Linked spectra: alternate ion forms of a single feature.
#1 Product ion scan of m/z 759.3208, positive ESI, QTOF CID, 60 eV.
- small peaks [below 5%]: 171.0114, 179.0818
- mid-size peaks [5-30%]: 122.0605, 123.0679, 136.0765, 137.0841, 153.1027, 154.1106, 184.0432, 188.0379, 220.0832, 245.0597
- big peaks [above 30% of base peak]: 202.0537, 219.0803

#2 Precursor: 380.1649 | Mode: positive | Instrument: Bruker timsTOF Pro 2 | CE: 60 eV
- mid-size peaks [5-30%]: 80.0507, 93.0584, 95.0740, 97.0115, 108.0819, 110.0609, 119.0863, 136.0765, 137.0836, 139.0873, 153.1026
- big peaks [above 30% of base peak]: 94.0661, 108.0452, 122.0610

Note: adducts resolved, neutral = 379.1568 from 759.3208 as [2M+H]+; 379.1576 from 380.1649 as [M+H]+.
- Write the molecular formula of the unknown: C18H25N3O4S
- List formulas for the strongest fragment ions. from the [M+H]+ precursor, 136.0765 C8H10NO+, 122.0610 C7H8NO+, 108.0452 C6H6NO+, 94.0661 C6H8N+, 80.0507 C5H6N+
- Identify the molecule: N8-methyl-N2-[2-(3-methylphenyl)ethyl]-5,5-dioxo-5lambda6-thia-2-azaspiro[3.4]octane-2,8-dicarboxamide
- Translate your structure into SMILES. CNC(=O)C1CCS(=O)(=O)C12CN(C(=O)NCCc1cccc(C)c1)C2
